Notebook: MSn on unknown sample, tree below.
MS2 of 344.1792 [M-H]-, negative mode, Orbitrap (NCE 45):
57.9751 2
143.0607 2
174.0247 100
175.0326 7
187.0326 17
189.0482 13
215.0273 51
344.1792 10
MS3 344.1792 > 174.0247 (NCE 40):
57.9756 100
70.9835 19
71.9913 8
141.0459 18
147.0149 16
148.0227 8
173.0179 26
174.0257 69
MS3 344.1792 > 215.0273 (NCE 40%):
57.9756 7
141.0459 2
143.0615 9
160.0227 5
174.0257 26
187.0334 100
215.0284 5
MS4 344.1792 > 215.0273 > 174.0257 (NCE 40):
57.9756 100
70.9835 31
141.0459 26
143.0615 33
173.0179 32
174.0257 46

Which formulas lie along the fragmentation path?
C19H26N3OS- -(C10H20NO)-> C9H6N2S-
C19H26N3OS- -(C8H19N)-> C11H7N2OS- -(C2HO)-> C9H6N2S-
FORMULA: C19H27N3OS
SMILES: CC(C)(C)CC(C)(C)NC(=O)CSc1ncc(-c2ccccc2)[nH]1
